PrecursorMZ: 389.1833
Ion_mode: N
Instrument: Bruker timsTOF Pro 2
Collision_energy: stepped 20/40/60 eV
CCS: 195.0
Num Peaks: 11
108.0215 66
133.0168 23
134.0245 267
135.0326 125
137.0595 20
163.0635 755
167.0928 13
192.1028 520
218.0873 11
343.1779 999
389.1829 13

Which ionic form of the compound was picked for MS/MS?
[M+HCOO]-
Monoisotopic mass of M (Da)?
344.1848
From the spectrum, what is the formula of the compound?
C18H24N4O3
Deduce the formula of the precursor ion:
C19H25N4O5-
Interpreted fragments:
343.1779 C18H23N4O3-; 192.1028 C11H14NO2-; 163.0635 C7H7N4O-
Groups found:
urea, benzene ring, pyrazole
In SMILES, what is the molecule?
CCOc1ccc2c(c1)C(NC(=O)NCc1cc(C)nn1C)CCO2
